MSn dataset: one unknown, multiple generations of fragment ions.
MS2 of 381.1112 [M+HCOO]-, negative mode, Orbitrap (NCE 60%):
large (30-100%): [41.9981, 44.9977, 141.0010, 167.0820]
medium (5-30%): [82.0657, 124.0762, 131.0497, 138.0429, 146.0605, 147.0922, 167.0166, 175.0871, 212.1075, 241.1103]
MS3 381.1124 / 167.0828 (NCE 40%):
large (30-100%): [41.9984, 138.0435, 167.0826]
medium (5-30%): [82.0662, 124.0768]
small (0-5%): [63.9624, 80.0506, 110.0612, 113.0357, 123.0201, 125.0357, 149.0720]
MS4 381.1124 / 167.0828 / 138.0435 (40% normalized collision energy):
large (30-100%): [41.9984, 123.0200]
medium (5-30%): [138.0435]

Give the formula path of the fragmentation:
C17H21N2O6S-, minus C9H10O4S gives C8H11N2O2-, minus C2H5 gives C6H6N2O2-
From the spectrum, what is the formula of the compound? C16H20N2O4S. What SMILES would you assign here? CNC(=O)C1(NC(=O)C2Cc3ccccc3S2(=O)=O)CCCC1.
